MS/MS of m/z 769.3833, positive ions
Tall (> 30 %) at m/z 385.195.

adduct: [2M+H]+
neutral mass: 384.1874
formula: C20H22F2N6
precursor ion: C40H45F4N12+
instrument: Bruker timsTOF Pro 2
collision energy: 40 eV
ccs: 273.0
